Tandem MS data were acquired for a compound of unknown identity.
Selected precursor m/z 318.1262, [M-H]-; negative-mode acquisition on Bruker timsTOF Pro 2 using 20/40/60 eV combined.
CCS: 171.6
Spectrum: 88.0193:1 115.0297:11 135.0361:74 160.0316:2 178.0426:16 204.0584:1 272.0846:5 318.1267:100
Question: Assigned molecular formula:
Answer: C16H18FN3O3
Question: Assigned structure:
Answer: CCOC(=O)C1CCCN(C(=O)c2c(F)ccc3[nH]cnc23)C1
Question: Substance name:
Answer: ethyl (3R)-1-(5-fluoro-1H-1,3-benzodiazole-4-carbonyl)piperidine-3-carboxylate
